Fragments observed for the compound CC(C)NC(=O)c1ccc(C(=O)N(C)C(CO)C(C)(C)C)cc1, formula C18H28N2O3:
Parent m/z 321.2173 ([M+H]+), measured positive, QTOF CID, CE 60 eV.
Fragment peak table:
75.0229 : 248 [C6H3+]
77.0386 : 341 [C6H5+]
103.0182 : 1000 [C7H3O+]
105.0337 : 514 [C7H5O+]
119.0733 : 254 [C8H9N+]
134.0968 : 279 [C9H12N+]
148.0397 : 227 [C8H6NO2+]
190.0863 : 227 [C11H12NO2+]
Ion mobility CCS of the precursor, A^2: 187.4
